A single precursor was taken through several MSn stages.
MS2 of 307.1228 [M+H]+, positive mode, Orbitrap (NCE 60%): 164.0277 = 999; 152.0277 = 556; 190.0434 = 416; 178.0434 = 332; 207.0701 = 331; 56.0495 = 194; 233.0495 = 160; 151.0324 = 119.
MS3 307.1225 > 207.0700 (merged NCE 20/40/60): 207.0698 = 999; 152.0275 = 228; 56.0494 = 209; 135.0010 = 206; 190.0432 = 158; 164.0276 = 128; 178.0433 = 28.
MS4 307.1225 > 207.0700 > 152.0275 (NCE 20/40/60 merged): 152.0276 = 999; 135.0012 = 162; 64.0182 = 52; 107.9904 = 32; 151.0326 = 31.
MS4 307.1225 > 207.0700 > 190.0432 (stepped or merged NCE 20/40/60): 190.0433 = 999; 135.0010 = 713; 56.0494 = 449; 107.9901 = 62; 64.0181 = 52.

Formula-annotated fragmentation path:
C14H19N4O2S+ -(C5H8O2)-> C9H11N4S+ -(C3H5N)-> C6H6N3S+
C14H19N4O2S+ -(C5H8O2)-> C9H11N4S+ -(H3N)-> C9H8N3S+
Q: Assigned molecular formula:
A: C14H18N4O2S
Q: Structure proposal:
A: CC(C)(C)OC(=O)NC1CN(c2ncnc3ccsc23)C1
